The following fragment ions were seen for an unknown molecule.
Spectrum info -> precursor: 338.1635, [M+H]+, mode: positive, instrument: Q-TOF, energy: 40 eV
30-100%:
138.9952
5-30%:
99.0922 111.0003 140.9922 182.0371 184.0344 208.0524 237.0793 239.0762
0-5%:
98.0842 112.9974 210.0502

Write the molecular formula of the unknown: C17H24ClN3O2. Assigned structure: CCC(C)NC(=O)CN1CCN(C(=O)c2cccc(Cl)c2)CC1.
